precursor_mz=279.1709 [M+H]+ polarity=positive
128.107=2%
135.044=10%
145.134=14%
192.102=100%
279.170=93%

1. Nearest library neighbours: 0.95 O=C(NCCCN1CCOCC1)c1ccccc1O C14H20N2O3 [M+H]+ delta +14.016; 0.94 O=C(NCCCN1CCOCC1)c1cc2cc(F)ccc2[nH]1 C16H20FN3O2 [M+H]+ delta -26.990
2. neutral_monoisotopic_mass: 278.1630
3. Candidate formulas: C15H22N2O3 (+2.1 ppm), C14H27ClO3 (-4.5 ppm), C15H22F4 (-7.7 ppm); 12 CHNOPSFCl formulas within 10 ppm
4. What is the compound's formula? C15H22N2O3
5. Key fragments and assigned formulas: 192.102 C11H14NO2+; 145.134 C7H17N2O+; 135.044 C8H7O2+
6. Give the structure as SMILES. c1(C(=O)NCCCN2CCOCC2)ccc(C)cc1O
7. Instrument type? Bruker timsTOF Pro 2
8. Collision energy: 20 eV
9. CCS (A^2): 165.5
